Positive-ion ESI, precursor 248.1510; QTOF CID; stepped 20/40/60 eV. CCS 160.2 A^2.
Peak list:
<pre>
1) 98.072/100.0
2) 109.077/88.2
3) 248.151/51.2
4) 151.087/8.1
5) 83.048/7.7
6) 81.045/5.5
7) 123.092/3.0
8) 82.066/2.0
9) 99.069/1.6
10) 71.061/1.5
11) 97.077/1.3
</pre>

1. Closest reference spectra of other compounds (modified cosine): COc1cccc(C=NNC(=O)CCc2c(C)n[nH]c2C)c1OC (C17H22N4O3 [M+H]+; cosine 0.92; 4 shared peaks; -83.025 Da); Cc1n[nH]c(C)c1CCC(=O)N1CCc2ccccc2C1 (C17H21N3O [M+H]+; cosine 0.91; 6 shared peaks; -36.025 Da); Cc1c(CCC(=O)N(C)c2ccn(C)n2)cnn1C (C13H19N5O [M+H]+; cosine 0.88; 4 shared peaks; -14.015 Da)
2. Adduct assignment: [M+H]+
3. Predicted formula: C12H17N5O
4. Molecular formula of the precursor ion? C12H18N5O+
5. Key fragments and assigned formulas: 151.087 C8H11N2O+, 109.077 C6H9N2+, 98.072 C4H8N3+
6. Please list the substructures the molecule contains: amide, pyrazole
7. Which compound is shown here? 3-(1,5-dimethyl-1H-pyrazol-4-yl)-N-(1-methyl-1H-pyrazol-5-yl)propanamide
8. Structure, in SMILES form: Cc1c(CCC(=O)Nc2ccnn2C)cnn1C
